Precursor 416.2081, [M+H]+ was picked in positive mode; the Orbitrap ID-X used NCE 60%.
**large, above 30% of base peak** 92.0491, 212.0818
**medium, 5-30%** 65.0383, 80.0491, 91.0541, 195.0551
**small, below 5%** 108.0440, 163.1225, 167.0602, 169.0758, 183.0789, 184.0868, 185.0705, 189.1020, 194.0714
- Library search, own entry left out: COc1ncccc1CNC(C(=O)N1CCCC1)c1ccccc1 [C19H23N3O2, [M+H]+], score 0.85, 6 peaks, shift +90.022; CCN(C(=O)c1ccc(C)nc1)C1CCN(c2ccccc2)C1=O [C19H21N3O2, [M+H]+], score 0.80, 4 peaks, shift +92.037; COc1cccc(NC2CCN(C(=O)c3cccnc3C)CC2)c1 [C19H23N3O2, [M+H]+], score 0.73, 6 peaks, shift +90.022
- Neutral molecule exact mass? 415.2008
- what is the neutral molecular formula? C24H25N5O2
- Assign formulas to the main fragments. 212.0818 C12H10N3O+; 195.0551 C12H7N2O+; 184.0868 C11H10N3+; 92.0491 C6H6N+; 80.0491 C5H6N+
- Functional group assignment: amide, benzene ring, pyridine
- Identify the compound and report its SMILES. CC(=O)N1CC(C)(C)c2ccc(NC(=O)c3cccnc3NCc3ccncc3)cc21
